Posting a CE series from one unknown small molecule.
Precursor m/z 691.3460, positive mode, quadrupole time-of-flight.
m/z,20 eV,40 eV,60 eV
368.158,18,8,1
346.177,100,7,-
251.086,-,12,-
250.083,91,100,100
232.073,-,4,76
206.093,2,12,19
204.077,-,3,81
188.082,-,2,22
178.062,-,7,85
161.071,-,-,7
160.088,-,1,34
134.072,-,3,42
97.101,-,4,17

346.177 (C18H24N3O4+) dominates at low energy and 250.083 (C11H12N3O4+) at high energy.
{"adduct": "[2M+H]+", "formula": "C18H23N3O4", "smiles": "CC1CCCC(OC(C)C(=O)Nc2cccc(-c3noc(=O)[nH]3)c2)C1"}
